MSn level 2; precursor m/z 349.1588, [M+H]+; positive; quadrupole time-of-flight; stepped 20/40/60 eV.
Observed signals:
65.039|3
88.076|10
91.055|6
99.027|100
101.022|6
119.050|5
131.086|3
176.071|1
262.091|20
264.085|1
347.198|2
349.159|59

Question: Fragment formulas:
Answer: 262.091 C14H16NO2S+, 119.050 C8H7O+, 99.027 C5H7S+, 91.055 C7H7+, 88.076 C4H10NO+
Question: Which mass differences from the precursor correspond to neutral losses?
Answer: C4H9NO (morpholine) to 262.091
Question: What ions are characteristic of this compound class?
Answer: 91.055 = benzyl/tropylium
Question: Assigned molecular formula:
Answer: C18H24N2O3S
Question: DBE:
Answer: 8
Question: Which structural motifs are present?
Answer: amide, tertiary amine, thioether, benzene ring, morpholine
Question: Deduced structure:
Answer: O=C(NCC1(N2CCOCC2)CCSC1)C1Cc2ccccc2O1
